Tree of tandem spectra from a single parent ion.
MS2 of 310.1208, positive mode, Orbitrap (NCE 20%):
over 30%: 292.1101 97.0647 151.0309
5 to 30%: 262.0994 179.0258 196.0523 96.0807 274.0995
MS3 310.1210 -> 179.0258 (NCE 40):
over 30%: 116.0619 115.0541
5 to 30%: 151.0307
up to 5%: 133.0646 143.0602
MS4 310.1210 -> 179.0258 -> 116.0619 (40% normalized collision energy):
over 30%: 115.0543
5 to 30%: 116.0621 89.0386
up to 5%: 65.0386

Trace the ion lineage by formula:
C16H21ClNO3+ -(C6H13NO2)-> C10H8ClO+ -(CClO)-> C9H8+
- What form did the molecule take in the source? [M+H]+
- State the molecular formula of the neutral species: C16H20ClNO3
- Which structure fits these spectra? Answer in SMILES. O=C(NCC1(O)CCOCC1)C1(c2ccc(Cl)cc2)CC1
